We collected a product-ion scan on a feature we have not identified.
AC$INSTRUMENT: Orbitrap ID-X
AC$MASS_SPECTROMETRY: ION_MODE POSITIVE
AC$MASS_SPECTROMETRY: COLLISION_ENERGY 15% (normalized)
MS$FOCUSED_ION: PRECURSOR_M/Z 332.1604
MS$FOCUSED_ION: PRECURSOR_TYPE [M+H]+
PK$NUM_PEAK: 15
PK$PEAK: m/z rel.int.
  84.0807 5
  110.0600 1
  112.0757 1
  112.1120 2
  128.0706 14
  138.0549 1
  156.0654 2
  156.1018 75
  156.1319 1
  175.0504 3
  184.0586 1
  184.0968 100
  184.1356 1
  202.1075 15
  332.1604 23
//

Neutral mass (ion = [M+H]+): 332.1604 - 1.0073 = 331.1531 Da.
How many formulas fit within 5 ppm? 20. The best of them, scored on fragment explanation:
C17H21N3O4 -0.2 ppm, 99%
C12H24F3N3O2S -3.0 ppm, 97%
C14H22FN3O5 -3.7 ppm, 98%
C13H28F2NO2PS -4.6 ppm, 97%
Going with C17H21N3O4 here - most fragments fit it, -0.2 ppm off, RDBE 9.
Key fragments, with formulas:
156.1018 C8H14NO2+, loss of C9H8N2O2
128.0706 C6H10NO2+, loss of C11H12N2O2
84.0807 C5H10N+, loss of C12H12N2O4; tetrahydropyridinium (piperidine type)
Thus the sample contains ethyl 1-[3-(4-methoxyphenyl)-1,2,4-oxadiazol-5-yl]piperidine-4-carboxylate (C17H21N3O4), drawn as CCOC(=O)C1CCN(c2nc(-c3ccc(OC)cc3)no2)CC1.
